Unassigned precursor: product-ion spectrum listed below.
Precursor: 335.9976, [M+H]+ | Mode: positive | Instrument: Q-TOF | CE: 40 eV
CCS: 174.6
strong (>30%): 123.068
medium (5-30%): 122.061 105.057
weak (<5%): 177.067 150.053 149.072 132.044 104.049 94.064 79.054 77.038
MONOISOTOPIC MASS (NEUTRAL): 334.9906. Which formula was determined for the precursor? C13H11BrN3O3+. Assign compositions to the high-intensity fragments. 123.068 C7H9NO+; 122.061 C7H8NO+; 105.057 C7H7N+. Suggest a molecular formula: C13H10BrN3O3. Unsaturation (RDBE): 10. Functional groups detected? pyridine; furan; aryl bromide. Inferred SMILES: CCc1cc(-c2nc(-c3ccc(Br)o3)no2)cc(=O)[nH]1.
